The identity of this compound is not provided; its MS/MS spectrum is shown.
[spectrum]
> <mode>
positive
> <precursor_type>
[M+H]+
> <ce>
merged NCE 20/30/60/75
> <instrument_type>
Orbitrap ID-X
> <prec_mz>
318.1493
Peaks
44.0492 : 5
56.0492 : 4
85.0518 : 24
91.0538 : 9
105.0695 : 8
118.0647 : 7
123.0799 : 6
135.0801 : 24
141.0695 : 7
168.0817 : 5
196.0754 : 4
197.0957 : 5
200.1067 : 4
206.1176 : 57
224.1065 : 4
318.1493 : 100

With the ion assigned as [M+H]+, the free molecule has mass 318.1493 - 1.0073 = 317.1420.
With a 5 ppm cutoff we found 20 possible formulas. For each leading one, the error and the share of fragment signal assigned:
C13H21ClFN5O +0.5 ppm, 96%
C12H21FN5O2P +1.1 ppm, 100%
C18H20FNO3 -2.2 ppm, 100%
C9H22F2N5O3P -2.6 ppm, 66%
C11H20FN7OS -4.4 ppm, 94%
Parsimony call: C18H20FNO3 (-2.2 ppm, RDBE 9) beats C12H21FN5O2P, which covers the fragments equally but needs more heteroatom kinds.
Identify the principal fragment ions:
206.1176 C12H16NO2+, loss of C6H5FO
168.0817 C9H11FNO+, loss of C9H10O2
135.0801 C9H11O+, loss of C9H10FNO2
123.0799 C8H11O+, loss of C10H10FNO2
118.0647 C8H8N+, loss of C10H13FO3
105.0695 C8H9+, loss of C10H12FNO3
91.0538 C7H7+, loss of C11H14FNO3
85.0518 C4H7NO+, loss of C14H14FO2
44.0492 C2H6N+, loss of C16H15FO3
Candidate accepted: N(CCOc1ccc(F)cc1)C(=O)COc1cc(C)cc(C)c1, C18H20FNO3.
